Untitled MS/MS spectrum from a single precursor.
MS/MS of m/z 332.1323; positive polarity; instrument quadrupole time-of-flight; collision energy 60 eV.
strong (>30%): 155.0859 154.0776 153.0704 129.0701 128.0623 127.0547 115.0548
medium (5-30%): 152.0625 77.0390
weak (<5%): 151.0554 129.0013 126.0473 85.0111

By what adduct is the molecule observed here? [M+H]+
Monoisotopic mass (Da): 331.1242
Which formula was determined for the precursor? C18H22NO3S+
Which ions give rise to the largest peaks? 155.0859 C12H11+; 154.0776 C12H10+; 153.0704 C12H9+; 129.0701 C10H9+; 127.0547 C10H7+
Fragment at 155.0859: C12H11+
To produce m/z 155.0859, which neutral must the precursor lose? C6H11NO3S
Which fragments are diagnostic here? 77.0390 = phenyl
Predicted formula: C18H21NO3S
Total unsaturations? 9
Functional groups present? amide; benzene ring
Enter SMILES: S1(=O)(=O)CCC(C(=O)N(C)CCc2cccc3ccccc23)C1
